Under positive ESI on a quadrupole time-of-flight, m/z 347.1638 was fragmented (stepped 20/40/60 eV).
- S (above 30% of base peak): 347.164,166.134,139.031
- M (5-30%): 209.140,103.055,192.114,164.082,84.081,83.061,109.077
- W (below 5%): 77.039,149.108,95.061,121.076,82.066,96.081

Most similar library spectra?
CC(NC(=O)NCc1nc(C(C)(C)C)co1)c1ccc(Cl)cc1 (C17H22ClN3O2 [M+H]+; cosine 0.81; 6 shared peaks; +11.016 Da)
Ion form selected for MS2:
[M+H]+
Neutral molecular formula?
C18H23ClN4O
Determine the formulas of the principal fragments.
209.140 C10H17N4O+; 192.114 C10H14N3O+; 166.134 C9H16N3+; 164.082 C8H10N3O+; 139.031 C8H8Cl+; 103.055 C8H7+; 84.081 C5H10N+; 83.061 C4H7N2+
Diagnostic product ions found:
84.081 = tetrahydropyridinium (piperidine type), 77.039 = phenyl
Number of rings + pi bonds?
9
Substructure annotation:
urea, benzene ring, piperidine, imidazole, aryl chloride
Propose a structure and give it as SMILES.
CC(NC(=O)N1CCC(c2cncn2C)CC1)c1ccc(Cl)cc1
